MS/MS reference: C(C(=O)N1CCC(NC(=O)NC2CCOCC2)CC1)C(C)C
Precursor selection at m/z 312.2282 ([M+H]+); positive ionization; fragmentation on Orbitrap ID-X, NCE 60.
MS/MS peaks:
MAJOR (30-100%) | 57.0697 [C4H9+], 84.0805 [C5H10N+]
MODERATE (5-30%) | 43.0177 [C2H3O+], 55.0540 [C4H7+], 56.0493 [C3H6N+], 67.0539 [C5H7+], 85.0645 [C5H9O+], 101.1070 [C5H13N2+], 127.0863 [C6H11N2O+]
MINOR (0-5%) | 42.0337 [C2H4N+], 82.0648 [C5H8N+], 102.0910 [C5H12NO+]
